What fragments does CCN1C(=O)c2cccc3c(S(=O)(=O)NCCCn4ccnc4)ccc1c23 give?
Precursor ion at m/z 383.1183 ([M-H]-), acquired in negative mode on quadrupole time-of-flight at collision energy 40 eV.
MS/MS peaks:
67.030 [45] C3H3N2-
182.049 [49]
195.056 [28]
196.077 [100] C13H10NO-
213.996 [43] C11H4NO2S-
260.038 [46] C13H10NO3S-
275.049 [52] C13H11N2O3S-
383.118 [77] C19H19N4O3S-
Ion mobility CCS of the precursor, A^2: 193.2
